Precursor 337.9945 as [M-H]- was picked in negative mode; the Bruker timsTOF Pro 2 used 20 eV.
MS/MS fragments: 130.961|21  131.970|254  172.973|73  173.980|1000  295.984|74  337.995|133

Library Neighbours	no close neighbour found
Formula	C12H10ClN5OS2
Precursor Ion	C12H9ClN5OS2-
Fragments	295.984 C10H7ClN5S2-, 173.980 C4H4N3OS2-, 131.970 C2H2N3S2-
Smiles	CC(=O)Nc1nnc(SCc2nc3cc(Cl)ccc3[nH]2)s1
